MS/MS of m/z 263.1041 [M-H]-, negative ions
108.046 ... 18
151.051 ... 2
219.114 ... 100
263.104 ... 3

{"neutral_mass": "264.1110", "formula": "C13H16N2O4", "fragments": "219.114 C12H15N2O2-, 108.046 C6H6NO-", "groups": "carboxylic acid, amide, methoxy, pyridine, pyrrolidine", "name": "2-[1-(6-methoxypyridine-3-carbonyl)pyrrolidin-2-yl]acetic acid", "smiles": "COc1ccc(C(=O)N2CCCC2CC(=O)O)cn1", "instrument": "Bruker timsTOF Pro 2", "collision_energy": "20 eV", "ccs": "166.0"}
